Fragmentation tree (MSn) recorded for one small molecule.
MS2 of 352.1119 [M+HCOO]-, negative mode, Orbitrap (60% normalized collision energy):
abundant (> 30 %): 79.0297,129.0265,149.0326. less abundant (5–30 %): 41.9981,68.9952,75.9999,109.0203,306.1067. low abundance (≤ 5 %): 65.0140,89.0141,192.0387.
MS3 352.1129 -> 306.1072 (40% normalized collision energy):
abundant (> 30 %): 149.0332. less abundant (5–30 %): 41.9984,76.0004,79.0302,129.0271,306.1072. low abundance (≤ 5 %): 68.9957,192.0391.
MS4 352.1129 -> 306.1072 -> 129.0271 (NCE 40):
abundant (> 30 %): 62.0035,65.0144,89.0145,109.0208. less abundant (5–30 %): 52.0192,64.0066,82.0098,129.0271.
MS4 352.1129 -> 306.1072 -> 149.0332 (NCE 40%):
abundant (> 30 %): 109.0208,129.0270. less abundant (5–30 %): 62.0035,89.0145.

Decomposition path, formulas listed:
C13H17F3N3O5- -(CH2O2)-> C12H15F3N3O3- -(C7H12FNO3)-> C5H3F2N2-
C13H17F3N3O5- -(CH2O2)-> C12H15F3N3O3- -(C7H11NO3)-> C5H4F3N2-
What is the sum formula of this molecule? C12H16F3N3O3. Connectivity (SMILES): Cc1c(C(=O)NC2(CCO)CCOC2)n[nH]c1C(F)(F)F.
